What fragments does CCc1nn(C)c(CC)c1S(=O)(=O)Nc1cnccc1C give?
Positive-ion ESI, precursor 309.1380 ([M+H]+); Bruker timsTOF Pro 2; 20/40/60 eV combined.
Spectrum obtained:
m/e;RelativeIntensity;label
309.139;1.00;C14H21N4O2S+
108.069;0.54;C6H8N2+
139.124;0.33;C8H15N2+
107.062;0.20;C6H7N2+
171.023;0.17;
80.051;0.17;C5H6N+
111.093;0.03;C6H11N2+
79.043;0.03;C5H5N+
CCS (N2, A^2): 173.9
